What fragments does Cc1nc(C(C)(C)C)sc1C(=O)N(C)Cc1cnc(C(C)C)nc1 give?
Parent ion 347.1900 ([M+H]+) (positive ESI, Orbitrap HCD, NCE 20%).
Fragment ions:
mz <- c(347.1899, 182.0636, 221.1110, 137.1073)
relInt <- c(100, 12, 3, 3)
